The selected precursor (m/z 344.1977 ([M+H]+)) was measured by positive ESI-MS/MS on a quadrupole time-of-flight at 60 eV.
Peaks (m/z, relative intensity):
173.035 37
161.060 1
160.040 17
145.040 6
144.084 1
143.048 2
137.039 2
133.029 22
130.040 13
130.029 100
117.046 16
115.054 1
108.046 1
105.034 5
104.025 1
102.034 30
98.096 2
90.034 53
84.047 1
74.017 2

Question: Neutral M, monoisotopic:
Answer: 343.1896
Question: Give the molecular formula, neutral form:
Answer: C19H25N3O3
Question: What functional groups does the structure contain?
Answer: amide; benzene ring; morpholine
Question: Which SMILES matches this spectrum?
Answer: CC1CN(C(=O)c2ccccc2-c2nc(C(C)(C)C)no2)CC(C)O1
